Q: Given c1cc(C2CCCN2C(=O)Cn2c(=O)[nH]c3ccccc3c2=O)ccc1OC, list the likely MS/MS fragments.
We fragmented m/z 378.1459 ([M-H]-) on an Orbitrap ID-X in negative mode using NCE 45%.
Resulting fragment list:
>30% | 157.0410 [C9H5N2O-]
5-30% | 161.0360 [C8H5N2O2-]; 201.0312 [C10H5N2O3-]
<5% | 174.0440 [C9H6N2O2-]; 206.0339
